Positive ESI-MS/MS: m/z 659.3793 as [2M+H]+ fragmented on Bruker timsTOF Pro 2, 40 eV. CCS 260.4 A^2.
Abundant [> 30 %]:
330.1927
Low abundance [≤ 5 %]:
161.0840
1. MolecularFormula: C17H23N5O2
2. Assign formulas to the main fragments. 330.1927 C17H24N5O2+
3. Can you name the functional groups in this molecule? amide; benzene ring
4. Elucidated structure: CC(C(=O)NCC(=O)Nc1ccc(-n2cncn2)cc1)C(C)(C)C
